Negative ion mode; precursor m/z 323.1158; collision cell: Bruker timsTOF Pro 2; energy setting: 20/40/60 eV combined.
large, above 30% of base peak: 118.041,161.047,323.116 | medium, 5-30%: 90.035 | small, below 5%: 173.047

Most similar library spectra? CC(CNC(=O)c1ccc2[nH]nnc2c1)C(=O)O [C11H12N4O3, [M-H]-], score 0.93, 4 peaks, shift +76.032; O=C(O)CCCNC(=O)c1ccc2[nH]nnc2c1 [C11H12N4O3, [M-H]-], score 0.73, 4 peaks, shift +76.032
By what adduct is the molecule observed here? [M-H]-
What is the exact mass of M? 324.1222
Formulas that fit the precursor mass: C12H19F3N4OS (-0.3 ppm), C17H16N4O3 (+2.6 ppm), C15H18F2N4S (+3.2 ppm), C14H20ClF3N2O (+4.5 ppm); 49 CHNOPSFCl formulas within 10 ppm
Top-ranked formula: C17H16N4O3
Which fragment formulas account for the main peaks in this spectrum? 173.047 C8H5N4O-; 161.047 C7H5N4O-; 118.041 C6H4N3-
2D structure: O=C(NCC(Cc1ccccc1)C(=O)O)c1ccc2[nH]nnc2c1
Which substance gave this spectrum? 3-[(1H-1,2,3-benzotriazol-5-yl)formamido]-2-benzylpropanoic acid
